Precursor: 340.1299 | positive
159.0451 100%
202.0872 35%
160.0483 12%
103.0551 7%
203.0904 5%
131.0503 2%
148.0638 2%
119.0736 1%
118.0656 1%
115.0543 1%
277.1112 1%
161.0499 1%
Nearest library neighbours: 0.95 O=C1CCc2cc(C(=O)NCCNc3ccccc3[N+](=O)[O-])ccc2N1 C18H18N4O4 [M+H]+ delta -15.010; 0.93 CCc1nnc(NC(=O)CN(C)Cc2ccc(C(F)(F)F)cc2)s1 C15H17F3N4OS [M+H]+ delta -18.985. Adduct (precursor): [M+H]+. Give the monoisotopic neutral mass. 339.1219. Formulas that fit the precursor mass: C15H18FN3O5 (-1.3 ppm), C18H17N3O4 (+2.1 ppm), C23H17NO2 (-9.7 ppm); 60 CHNOPSFCl formulas within 10 ppm. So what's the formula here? C18H17N3O4. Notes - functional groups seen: amide; aniline nitrogen; nitro; benzene ring; furan. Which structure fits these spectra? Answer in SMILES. Cc1c(C(=O)NCCNc2ccc([N+](=O)[O-])cc2)oc2ccccc12. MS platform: Bruker timsTOF Pro 2. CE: 40 eV. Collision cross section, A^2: 187.9.
